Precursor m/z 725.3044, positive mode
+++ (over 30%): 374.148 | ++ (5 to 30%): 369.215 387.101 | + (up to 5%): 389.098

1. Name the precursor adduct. [2M+Na]+
2. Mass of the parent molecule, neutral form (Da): 351.1583
3. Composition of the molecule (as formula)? C20H21N3O3
4. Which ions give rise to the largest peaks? 374.148 C20H21N3NaO3+
5. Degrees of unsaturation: 12
6. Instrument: Bruker timsTOF Pro 2
7. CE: stepped 20/40/60 eV
8. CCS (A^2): 263.4
